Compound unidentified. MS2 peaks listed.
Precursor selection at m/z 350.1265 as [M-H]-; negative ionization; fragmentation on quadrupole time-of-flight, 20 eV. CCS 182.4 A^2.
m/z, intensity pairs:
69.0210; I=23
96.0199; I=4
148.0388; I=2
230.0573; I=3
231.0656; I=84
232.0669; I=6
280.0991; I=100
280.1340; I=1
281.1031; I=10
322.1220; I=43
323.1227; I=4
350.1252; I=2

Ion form [M-H]-; neutral M computed as 350.1265 + 1.0073 = 351.1338.
Tolerance 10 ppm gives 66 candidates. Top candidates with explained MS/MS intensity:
C18H17N5O3 +1.8 ppm, 99%
C12H18N9O2P +4.8 ppm, 99%
C13H17F4N5O2 +5.5 ppm, 99%
Fragment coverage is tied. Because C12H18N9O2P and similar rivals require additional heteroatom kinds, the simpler C18H17N5O3 is chosen (+1.8 ppm; RDBE 13).
Annotated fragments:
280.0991 C17H14NO3-, loss of CH2N4
96.0199 C3H2N3O-, loss of C15H14N2O2
69.0210 CHN4-, loss of C17H15NO3
Fragment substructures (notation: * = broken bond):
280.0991 *C(Cc1ccccc1)C(=O)NCc1ccc2c(c1)OCO2
69.0210 *n1cnnn1
Formula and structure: C18H17N5O3; O=C(NCc1ccc2c(c1)OCO2)C(Cc1ccccc1)n1cnnn1
